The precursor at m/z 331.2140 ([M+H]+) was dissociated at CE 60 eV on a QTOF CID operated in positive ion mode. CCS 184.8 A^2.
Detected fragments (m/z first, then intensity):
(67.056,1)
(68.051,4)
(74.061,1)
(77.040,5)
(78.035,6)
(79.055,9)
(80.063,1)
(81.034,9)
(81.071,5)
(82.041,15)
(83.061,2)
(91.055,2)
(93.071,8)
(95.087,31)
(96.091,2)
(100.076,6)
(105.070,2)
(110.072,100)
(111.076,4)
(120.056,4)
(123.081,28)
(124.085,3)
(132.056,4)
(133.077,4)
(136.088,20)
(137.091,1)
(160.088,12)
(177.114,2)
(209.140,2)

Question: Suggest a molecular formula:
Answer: C18H26N4O2
Question: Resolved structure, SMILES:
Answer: COC1CC(c2nc(C3CC3)n[nH]2)N(C(=O)C=C2CCCCC2)C1
